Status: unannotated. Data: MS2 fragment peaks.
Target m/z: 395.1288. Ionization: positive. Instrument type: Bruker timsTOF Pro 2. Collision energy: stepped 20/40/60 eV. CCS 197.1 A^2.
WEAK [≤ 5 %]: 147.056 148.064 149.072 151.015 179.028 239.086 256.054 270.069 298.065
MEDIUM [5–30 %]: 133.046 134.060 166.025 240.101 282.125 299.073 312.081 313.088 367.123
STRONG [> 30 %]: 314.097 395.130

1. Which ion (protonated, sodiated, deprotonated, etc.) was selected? [M+H]+
2. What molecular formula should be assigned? C19H18N6O2S
3. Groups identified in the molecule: methoxy; thioether; benzene ring
4. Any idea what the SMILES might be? [nH]1cc(CSc2nnc(-c3ccc(OC)cc3)n2-c2ccc(OC)cc2)nn1
